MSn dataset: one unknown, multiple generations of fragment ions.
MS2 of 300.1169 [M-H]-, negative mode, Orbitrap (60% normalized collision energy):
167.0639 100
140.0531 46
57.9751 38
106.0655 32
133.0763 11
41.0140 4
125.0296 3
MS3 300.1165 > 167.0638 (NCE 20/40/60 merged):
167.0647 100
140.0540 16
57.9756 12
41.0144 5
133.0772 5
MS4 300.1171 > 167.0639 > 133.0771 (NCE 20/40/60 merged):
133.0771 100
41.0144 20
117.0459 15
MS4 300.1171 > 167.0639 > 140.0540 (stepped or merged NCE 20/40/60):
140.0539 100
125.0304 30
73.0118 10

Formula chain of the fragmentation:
C16H18N3OS- -(C8H7NO)-> C8H11N2S- -(H2S)-> C8H9N2-
C16H18N3OS- -(C8H7NO)-> C8H11N2S- -(CHN)-> C7H10NS-
1. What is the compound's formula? C16H19N3OS
2. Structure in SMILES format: Cc1ccc(NC(=O)Nc2nc3c(s2)CC(C)CC3)cc1
